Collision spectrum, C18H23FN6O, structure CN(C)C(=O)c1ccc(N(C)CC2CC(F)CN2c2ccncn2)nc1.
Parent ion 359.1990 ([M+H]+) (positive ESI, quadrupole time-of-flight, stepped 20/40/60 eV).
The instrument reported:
0-5% | 82.0658 [C5H8N+] 108.0563 132.0580 133.0765 [C8H9N2+] 134.0725 192.1139 [C10H14N3O+] 244.1451 [C14H18N3O+]
5-30% | 135.0559 [C7H7N2O+]
30-100% | 160.0874 [C9H10N3+] 180.0936 [C9H11FN3+] 314.1420 [C16H17FN5O+] 359.1997 [C18H24FN6O+]
CCS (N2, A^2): 176.3
